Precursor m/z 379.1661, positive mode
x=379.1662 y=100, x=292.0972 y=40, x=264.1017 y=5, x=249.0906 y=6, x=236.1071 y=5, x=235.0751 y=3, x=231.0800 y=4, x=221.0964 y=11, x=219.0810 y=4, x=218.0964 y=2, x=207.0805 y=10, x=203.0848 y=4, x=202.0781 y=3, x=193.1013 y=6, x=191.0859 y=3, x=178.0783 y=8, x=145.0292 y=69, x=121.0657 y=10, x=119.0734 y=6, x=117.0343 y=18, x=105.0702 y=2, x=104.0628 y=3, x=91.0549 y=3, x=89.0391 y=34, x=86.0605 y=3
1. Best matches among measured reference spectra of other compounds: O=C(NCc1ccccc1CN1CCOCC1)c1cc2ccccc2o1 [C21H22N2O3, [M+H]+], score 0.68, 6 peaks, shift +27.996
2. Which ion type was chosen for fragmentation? [M+H]+
3. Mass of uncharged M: 378.1580
4. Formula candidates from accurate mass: C11H27FN4O7S (+1.0 ppm), C22H22N2O4 (+2.3 ppm), C10H28FN6O4PS (-6.9 ppm), C25H24ClF (+10.0 ppm); 101 CHNOPSFCl formulas within 10 ppm
5. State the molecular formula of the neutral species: C22H22N2O4
6. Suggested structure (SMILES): O=C(NCc1cccc(CN2CCOCC2)c1)c1cc2ccccc2c(=O)o1
7. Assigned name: N-({3-[(morpholin-4-yl)methyl]phenyl}methyl)-1-oxo-1H-isochromene-3-carboxamide
8. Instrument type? Bruker timsTOF Pro 2
9. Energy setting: 20/40/60 eV combined
10. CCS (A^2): 186.2
